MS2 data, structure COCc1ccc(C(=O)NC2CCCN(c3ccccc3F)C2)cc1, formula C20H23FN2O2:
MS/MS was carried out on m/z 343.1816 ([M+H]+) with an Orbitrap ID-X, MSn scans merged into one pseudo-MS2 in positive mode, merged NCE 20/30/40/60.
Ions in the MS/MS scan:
m/z 178.103 100 / 89.039 42 / 149.060 33 / 343.181 23 / 122.040 23 / 232.133 22 / 150.071 13 / 75.023 11.
